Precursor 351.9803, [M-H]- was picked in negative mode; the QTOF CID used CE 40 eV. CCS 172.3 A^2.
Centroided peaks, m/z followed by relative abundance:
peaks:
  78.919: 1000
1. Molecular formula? C12H11BrF3NO3
2. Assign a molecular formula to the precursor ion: C12H10BrF3NO3-
3. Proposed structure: CC(CC(F)(F)F)NC(=O)c1cc(Br)cc(C(=O)O)c1
